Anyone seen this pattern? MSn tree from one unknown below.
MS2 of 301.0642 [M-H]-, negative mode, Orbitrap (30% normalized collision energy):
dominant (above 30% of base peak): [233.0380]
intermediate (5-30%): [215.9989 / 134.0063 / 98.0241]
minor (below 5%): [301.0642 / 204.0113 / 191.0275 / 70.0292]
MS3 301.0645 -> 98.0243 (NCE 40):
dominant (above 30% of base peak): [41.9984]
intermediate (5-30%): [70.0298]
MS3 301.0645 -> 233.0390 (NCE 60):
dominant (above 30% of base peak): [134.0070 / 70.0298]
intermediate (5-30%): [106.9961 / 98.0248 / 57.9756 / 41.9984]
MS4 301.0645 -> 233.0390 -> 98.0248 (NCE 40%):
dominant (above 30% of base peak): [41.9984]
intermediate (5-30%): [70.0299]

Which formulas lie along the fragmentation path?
C15H13N2O3S- -(C11H9NOS)-> C4H4NO2-
C15H13N2O3S- -(C4H4O)-> C11H9N2O2S- -(C7H5NS)-> C4H4NO2-
formula: C15H14N2O3S
smiles: CC(O)(CNC(=O)c1ccc2ncsc2c1)c1ccco1
